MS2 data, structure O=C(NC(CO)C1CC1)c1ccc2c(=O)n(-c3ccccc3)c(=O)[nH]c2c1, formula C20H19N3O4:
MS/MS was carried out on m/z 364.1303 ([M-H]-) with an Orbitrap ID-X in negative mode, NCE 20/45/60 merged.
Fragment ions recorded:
m/z	intensidad %	asignación
364.130	100	C20H18N3O4-
245.093	4
237.067	40	C14H9N2O2-
202.087	9
200.050	2
126.056	3	C6H8NO2-
118.029	5
41.998	24	CNO-
